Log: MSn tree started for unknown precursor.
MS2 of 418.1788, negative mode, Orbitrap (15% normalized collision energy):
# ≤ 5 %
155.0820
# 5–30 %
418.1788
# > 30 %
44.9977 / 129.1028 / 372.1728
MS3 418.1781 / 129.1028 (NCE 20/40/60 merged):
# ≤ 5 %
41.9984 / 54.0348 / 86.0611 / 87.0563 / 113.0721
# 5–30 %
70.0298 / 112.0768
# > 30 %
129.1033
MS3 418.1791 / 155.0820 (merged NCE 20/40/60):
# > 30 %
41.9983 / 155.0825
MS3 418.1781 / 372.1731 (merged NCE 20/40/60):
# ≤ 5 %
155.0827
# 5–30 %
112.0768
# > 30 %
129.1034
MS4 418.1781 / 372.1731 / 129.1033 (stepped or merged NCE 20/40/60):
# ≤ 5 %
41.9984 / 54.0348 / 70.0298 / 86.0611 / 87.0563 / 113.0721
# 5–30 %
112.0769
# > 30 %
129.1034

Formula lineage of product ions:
C21H25FN3O5-, minus C15H12FNO4 gives C6H13N2O-
C21H25FN3O5-, minus C14H14FNO3 gives C7H11N2O2-
C21H25FN3O5-, minus CH2O2 gives C20H23FN3O3-, minus C14H10FNO2 gives C6H13N2O-
How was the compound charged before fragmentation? [M+HCOO]-. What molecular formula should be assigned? C20H24FN3O3. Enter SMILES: CCCNC(=O)C(C)NC(=O)NCc1cccc(Oc2ccccc2F)c1.
